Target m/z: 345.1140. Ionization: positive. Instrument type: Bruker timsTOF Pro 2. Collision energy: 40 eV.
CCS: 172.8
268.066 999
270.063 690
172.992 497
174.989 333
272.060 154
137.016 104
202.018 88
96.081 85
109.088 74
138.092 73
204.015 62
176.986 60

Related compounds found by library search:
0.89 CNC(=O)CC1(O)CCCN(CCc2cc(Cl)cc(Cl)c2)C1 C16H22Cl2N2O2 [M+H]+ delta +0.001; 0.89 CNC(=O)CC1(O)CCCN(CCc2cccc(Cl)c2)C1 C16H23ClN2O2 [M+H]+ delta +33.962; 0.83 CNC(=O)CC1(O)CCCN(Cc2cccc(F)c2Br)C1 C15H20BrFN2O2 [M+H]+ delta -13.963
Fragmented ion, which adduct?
[M+H]+
Elemental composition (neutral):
C16H22Cl2N2O2
Loss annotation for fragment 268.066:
C2H7NO2
Connectivity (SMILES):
CNC(=O)CC1(O)CCCN(CCc2c(Cl)cccc2Cl)C1
